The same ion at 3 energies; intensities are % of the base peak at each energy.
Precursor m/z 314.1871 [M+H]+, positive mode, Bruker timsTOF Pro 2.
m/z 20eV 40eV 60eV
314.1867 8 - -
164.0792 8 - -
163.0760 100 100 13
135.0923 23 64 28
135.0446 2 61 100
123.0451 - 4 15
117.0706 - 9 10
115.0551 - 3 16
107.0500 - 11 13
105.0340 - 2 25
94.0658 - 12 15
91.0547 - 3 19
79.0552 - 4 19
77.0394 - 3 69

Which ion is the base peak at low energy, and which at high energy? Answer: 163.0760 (C10H11O2+) and 135.0446 (C8H7O2+), respectively.
Determine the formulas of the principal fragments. 163.0760 C10H11O2+; 135.0923 C8H11N2+; 135.0446 C8H7O2+; 123.0451 C7H7O2+; 115.0551 C9H7+; 107.0500 C7H7O+; 105.0340 C7H5O+; 94.0658 C6H8N+
Molecular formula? C18H23N3O2
What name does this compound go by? [(3,4-dihydro-2H-1,5-benzodioxepin-6-yl)methyl][1-(2,4-dimethylpyrimidin-5-yl)ethyl]amine
Assigned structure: Cc1ncc(C(C)NCc2cccc3c2OCCCO3)c(C)n1
